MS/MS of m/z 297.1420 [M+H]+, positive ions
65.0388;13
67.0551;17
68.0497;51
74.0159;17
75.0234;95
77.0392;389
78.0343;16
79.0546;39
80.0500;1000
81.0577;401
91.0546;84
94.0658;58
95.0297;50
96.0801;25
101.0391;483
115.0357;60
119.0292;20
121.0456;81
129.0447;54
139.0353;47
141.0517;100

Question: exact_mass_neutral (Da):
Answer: 296.1336
Question: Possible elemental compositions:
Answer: C8H18F2N8S (+1.4 ppm), C15H18F2N2O2 (+3.7 ppm), C9H21ClN6O3 (-5.5 ppm), C11H25N2O3PS (+8.0 ppm); 28 CHNOPSFCl formulas within 10 ppm
Question: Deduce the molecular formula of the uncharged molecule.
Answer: C15H18F2N2O2
Question: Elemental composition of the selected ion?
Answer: C15H19F2N2O2+
Question: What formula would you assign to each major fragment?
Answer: 101.0391 C8H5+; 81.0577 C5H7N+; 80.0500 C5H6N+
Question: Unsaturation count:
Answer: 7
Question: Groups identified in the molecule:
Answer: alcohol, urea, benzene ring, aryl fluoride
Question: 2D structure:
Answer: O=C(NCCc1cccc(F)c1F)N1CC(O)(C2CC2)C1
Question: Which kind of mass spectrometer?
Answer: Bruker timsTOF Pro 2
Question: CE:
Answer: 60 eV
Question: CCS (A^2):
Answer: 165.2
